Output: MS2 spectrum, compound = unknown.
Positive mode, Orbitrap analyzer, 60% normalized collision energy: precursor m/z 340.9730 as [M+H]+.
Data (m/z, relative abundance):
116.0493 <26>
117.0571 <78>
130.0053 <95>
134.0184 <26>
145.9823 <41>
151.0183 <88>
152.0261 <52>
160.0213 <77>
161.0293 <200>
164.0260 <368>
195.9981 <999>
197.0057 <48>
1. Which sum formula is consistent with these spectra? C14H10Cl2N2S2
2. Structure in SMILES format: Clc1ccc(SCC#CCSc2ccc(Cl)cn2)nc1
3. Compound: 5-chloro-2-({4-[(5-chloro-2-pyridinyl)sulfanyl]-2-butynyl}sulfanyl)pyridine
